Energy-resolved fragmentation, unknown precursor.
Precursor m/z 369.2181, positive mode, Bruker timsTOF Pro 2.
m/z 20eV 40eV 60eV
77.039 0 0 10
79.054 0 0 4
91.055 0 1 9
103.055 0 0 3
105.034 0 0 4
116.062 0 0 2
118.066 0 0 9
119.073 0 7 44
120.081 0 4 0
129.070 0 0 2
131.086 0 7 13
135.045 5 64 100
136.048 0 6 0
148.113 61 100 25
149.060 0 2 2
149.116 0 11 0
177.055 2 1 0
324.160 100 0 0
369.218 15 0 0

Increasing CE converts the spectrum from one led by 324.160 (C20H22NO3+) to one led by 135.045 (C8H7O2+).
Q: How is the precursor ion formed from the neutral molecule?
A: [M+H]+
Q: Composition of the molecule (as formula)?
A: C22H28N2O3
Q: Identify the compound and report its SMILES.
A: CCc1ccc(C(CNC(=O)CCc2ccc3c(c2)OCO3)N(C)C)cc1
